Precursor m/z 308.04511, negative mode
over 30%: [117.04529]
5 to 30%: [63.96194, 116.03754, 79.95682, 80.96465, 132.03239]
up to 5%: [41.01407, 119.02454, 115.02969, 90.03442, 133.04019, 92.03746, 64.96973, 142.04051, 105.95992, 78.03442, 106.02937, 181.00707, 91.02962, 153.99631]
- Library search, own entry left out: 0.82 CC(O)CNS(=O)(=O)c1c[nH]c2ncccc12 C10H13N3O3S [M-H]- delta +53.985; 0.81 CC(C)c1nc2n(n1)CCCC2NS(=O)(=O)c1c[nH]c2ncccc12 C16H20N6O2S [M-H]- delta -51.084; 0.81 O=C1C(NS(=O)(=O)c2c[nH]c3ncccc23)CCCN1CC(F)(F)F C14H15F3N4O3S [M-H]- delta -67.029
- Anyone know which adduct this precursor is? [M-H]-
- Which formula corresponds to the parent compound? C11H11N5O4S
- Exercise: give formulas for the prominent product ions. 79.95682 O3S-; 63.96194 O2S-
- SMILES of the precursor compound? O=C(O)C1(NS(=O)(=O)c2ccc(-n3cnnn3)cc2)CC1
- Instrument: Orbitrap ID-X
- Collision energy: NCE 60%
